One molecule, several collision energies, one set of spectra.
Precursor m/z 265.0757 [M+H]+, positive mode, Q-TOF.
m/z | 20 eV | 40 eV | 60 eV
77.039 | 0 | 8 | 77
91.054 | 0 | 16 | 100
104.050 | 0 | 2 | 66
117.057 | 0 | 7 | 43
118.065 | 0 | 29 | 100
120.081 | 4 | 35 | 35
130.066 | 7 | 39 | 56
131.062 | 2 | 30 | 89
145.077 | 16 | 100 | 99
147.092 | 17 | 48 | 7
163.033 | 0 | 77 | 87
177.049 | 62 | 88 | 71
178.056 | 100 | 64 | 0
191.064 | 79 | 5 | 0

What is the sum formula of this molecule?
C11H12N4O2S
Structural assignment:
Cc1ccc(C)c(-n2nnnc2SCC(=O)O)c1
